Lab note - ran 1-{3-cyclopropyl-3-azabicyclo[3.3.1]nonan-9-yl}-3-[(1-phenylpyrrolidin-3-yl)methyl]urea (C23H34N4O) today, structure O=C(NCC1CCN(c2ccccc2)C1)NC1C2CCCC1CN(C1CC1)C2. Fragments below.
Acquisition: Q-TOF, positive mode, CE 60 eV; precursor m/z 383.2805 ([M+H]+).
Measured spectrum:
95.086 [34] | 96.082 [31] | 104.050 [10] | 106.066 [24] | 124.112 [8] | 132.082 [19] |
158.097 [75] | 160.113 [65] | 164.144 [91] | 165.103 [73] | 203.118 [34] | 207.150 [100]
CCS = 188.5
